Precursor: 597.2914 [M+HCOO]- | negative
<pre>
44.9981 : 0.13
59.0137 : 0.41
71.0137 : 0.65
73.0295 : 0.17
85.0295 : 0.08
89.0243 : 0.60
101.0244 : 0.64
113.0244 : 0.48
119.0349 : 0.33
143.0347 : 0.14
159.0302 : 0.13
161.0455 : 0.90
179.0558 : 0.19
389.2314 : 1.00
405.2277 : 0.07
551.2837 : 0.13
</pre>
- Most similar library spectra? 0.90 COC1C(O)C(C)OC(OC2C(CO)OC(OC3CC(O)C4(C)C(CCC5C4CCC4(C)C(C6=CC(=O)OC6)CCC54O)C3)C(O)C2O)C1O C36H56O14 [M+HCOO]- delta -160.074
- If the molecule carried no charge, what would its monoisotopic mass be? 552.2934
- Formula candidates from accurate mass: C29H44O10 (-0.5 ppm), C23H49Cl2F2N4O2P (-1.1 ppm), C28H39F3N4O4 (+1.6 ppm), C20H38F2N10O6 (-2.2 ppm); 149 CHNOPSFCl formulas within 5 ppm
- what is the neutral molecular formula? C29H44O10
- What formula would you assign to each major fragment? 389.2314 C23H33O5-, 161.0455 C6H9O5-, 101.0244 C4H5O3-, 89.0243 C3H5O3-, 71.0137 C3H3O2-
- Diagnostic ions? 113.0244 = hexuronic-acid or hexose ring fragment; 59.0137 = acetate or sugar cross-ring ion
- Tentative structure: CC12CCC(OC3OC(CO)C(O)C(O)C3O)CC1(O)CCC1C2CCC2(C)C(C3=CC(=O)OC3)CCC12O
- Instrument: Orbitrap ID-X
- Collision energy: 30% (normalized)
